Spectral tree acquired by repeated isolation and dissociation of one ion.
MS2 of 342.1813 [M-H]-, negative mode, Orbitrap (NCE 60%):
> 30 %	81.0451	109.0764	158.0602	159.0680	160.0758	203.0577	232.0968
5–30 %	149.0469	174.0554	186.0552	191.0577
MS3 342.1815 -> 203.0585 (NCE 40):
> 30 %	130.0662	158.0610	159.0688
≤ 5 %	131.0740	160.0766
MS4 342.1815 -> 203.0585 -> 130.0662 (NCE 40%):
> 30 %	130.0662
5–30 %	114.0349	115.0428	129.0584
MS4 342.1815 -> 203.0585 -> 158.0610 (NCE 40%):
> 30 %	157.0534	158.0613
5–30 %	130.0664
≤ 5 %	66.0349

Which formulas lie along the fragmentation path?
C19H24N3O3- -(C8H15N2)-> C11H9NO3- -(C2HO3)-> C9H8N-
C19H24N3O3- -(C8H15N2)-> C11H9NO3- -(CHO2)-> C10H8NO-
- Which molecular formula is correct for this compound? C19H25N3O3
- Structure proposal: CCOC(=O)C1=C(C)NC2=C(C(=O)CCC2)C1c1cnn(CC)c1C
